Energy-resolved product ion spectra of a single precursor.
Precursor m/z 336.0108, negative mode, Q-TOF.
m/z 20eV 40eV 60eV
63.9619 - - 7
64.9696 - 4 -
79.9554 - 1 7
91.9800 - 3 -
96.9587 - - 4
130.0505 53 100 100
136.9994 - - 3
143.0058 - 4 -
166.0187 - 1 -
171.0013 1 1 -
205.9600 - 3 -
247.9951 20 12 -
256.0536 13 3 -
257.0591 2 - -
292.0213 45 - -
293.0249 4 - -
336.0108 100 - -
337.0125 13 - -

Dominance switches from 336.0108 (C12H12ClFNO5S-) to 130.0505 (C5H8NO3-) across the collision energy range.
{"adduct": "[M-H]-", "formula": "C12H13ClFNO5S", "smiles": "O=S(=O)(Cc1ccc(F)cc1Cl)N1CCOC(C(=O)O)C1"}
